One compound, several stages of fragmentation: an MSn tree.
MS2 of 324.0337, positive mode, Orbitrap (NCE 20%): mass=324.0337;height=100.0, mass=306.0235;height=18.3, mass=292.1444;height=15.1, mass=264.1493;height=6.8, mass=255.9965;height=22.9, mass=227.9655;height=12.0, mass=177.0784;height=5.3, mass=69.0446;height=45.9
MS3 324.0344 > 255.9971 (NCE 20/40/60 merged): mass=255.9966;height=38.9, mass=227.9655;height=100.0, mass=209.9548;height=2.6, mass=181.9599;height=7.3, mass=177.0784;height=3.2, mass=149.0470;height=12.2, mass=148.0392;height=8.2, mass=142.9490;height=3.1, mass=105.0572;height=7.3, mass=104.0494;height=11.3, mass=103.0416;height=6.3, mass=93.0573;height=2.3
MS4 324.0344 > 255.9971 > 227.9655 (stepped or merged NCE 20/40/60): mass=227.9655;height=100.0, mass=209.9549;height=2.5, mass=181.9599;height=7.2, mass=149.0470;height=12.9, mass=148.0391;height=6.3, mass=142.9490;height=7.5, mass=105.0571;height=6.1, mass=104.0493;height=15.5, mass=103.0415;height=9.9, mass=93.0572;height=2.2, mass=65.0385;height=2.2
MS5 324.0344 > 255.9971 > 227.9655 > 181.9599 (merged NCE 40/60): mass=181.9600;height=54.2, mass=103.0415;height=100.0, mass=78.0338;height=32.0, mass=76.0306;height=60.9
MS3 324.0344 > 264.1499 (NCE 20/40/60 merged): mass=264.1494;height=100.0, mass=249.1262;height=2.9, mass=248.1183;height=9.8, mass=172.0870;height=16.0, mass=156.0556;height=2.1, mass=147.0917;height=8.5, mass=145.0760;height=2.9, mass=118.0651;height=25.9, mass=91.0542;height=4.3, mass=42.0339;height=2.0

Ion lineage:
C13H15BrN3O2+ -(C3H4N2)-> C10H11BrNO2+ -(C2H4)-> C8H7BrNO2+ -(CH2O2)-> C7H5BrN+
Q: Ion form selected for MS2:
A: [M+H]+
Q: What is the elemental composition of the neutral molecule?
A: C13H14BrN3O2
Q: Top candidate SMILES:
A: O=C(O)c1cc(Br)cc(NCCCn2ccnc2)c1
